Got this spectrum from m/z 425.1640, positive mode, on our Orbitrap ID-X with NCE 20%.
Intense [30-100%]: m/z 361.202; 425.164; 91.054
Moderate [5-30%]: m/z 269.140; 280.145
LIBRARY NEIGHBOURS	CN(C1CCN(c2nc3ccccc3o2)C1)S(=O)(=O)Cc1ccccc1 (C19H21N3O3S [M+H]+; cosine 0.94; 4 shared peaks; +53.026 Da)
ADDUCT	[M+H]+
NEUTRAL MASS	424.1569
CANDIDATE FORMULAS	C22H24N4O3S (-0.4 ppm), C16H27Cl2FN6O2 (+2.5 ppm), C19H22F6N2O2 (-4.3 ppm); 93 CHNOPSFCl formulas within 5 ppm
FORMULA	C22H24N4O3S
FRAGMENTS	269.140 C15H17N4O+, 91.054 C7H7+
DIAGNOSTIC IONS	91.054 = benzyl/tropylium
SMILES	N#Cc1cc2c(nc1N1CC3CN(S(=O)(=O)Cc4ccccc4)CC3C1)CCOC2
